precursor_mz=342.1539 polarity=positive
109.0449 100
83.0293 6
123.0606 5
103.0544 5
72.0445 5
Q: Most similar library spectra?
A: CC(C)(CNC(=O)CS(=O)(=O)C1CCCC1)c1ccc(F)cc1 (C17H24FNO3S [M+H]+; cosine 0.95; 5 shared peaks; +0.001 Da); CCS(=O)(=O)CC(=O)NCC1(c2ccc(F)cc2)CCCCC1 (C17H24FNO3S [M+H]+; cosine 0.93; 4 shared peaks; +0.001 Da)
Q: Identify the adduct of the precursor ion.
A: [M+H]+
Q: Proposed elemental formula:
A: C17H24FNO3S
Q: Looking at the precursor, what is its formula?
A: C17H25FNO3S+
Q: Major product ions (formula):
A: 123.0606 C8H8F+; 109.0449 C7H6F+; 103.0544 C8H7+; 72.0445 C3H6NO+
Q: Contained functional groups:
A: amide, sulfone, benzene ring, aryl fluoride
Q: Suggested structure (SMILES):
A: CC(C)(CNC(=O)CS(=O)(=O)C1CCCC1)c1cccc(F)c1
Q: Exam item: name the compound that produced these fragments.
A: 2-(cyclopentanesulfonyl)-N-[2-(3-fluorophenyl)-2-methylpropyl]acetamide
Q: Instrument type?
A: Bruker timsTOF Pro 2
Q: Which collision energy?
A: 60 eV
Q: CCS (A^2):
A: 179.8
